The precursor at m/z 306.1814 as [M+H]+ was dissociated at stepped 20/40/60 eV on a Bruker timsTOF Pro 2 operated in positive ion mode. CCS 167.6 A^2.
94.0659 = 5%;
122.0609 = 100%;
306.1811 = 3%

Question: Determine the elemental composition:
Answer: C16H23N3O3
Question: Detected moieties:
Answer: amide; piperidine; morpholine
Question: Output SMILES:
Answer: CC(=O)N1CCOC2CCN(C(=O)c3ccc(C)n3C)CC21
